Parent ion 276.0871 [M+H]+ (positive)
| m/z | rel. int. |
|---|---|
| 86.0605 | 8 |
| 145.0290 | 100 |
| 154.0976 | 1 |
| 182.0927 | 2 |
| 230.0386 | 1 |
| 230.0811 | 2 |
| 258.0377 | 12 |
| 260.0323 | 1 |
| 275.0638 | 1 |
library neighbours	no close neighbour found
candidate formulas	C14H13NO5 (+1.6 ppm), C15H14FNOS (+6.6 ppm), C8H18ClNO7 (+9.6 ppm); 27 CHNOPSFCl formulas within 10 ppm
formula	C14H13NO5
groups	carboxylic acid; amide; benzene ring; morpholine; furan
smiles	c1oc2ccccc2c1C(=O)N1CCOCC1C(=O)O
instrument	Bruker timsTOF Pro 2
collision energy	20 eV
ccs	158.3
